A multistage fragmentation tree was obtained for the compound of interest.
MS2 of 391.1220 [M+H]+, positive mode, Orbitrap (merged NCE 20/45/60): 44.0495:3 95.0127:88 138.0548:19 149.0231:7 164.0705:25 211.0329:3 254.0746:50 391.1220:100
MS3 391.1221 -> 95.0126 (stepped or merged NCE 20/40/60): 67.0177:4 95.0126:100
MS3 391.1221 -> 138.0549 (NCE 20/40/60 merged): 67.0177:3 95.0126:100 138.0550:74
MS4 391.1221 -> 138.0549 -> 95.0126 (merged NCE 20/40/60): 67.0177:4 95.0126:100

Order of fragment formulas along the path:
C21H19N4O2S+ -(C16H16N4S)-> C5H3O2+
C21H19N4O2S+ -(C14H11N3S)-> C7H8NO2+ -(C2H5N)-> C5H3O2+
Q: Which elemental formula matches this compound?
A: C21H18N4O2S
Q: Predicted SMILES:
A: c12c(-c3ccccc3)csc1ncnc2N1CCN(C(=O)c2ccco2)CC1
